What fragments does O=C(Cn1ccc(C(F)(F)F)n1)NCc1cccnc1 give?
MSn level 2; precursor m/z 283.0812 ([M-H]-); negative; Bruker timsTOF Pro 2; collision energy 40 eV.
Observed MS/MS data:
strong (>30%): 129.027 135.018
medium (5-30%): 109.020 89.014 82.010 68.997
